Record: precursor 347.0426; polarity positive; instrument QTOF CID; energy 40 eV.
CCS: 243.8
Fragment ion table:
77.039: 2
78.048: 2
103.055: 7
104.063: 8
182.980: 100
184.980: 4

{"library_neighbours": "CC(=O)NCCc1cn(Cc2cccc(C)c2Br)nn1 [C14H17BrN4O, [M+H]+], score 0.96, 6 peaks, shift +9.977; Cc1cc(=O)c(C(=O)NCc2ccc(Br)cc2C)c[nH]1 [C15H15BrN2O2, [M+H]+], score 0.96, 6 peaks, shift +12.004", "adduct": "[M+H]+", "formula": "C13H19BrN2O2S", "precursor_ion": "C13H20BrN2O2S+", "fragments": "182.980 C8H8Br+, 104.063 C8H8+, 103.055 C8H7+", "smiles": "Cc1cccc(CN2CCC(S(N)(=O)=O)CC2)c1Br"}
